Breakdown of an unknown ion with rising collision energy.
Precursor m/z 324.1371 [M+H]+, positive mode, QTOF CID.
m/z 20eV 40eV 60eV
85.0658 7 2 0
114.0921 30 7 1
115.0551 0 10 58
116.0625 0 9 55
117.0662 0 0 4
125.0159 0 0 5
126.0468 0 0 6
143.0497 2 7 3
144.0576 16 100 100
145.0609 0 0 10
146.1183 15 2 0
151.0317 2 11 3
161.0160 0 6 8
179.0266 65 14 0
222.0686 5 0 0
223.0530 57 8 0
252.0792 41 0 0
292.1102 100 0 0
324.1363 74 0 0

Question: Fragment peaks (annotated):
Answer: 292.1102 C16H19ClNO2+; 252.0792 C13H15ClNO2+; 223.0530 C12H12ClO2+; 179.0266 C10H8ClO+; 151.0317 C9H8Cl+; 146.1183 C7H16NO2+; 116.0625 C9H8+; 115.0551 C9H7+
Question: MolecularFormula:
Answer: C17H22ClNO3
Question: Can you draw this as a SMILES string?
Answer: COCC1(C)CN(C(=O)C2CC2c2cccc(Cl)c2)CCO1
